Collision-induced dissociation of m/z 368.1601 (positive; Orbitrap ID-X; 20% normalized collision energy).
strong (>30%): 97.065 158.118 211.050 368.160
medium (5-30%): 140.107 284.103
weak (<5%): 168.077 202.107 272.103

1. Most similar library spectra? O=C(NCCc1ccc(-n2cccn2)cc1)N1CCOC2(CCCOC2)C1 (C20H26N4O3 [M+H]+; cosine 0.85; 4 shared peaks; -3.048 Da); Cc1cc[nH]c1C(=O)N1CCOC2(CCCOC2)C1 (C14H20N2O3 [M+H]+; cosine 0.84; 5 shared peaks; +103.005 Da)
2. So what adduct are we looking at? [M+H]+
3. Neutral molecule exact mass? 367.1532
4. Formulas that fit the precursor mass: C17H25ClF3NO2 (+0.6 ppm), C20H21N3O4 (-1.0 ppm), C15H21F4N3O3 (+2.5 ppm), C12H26Cl2F3N5 (+3.0 ppm), C13H23F6N3S (+3.1 ppm); 38 CHNOPSFCl formulas within 5 ppm
5. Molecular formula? C20H21N3O4
6. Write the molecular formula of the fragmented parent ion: C20H22N3O4+
7. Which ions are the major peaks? 284.103 C15H14N3O3+; 211.050 C12H7N2O2+; 158.118 C8H16NO2+; 140.107 C8H14NO+; 97.065 C6H9O+
8. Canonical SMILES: C1COC2(CCCOC2)CN1C(=O)c1cn[nH]c1-c1cc2ccccc2o1
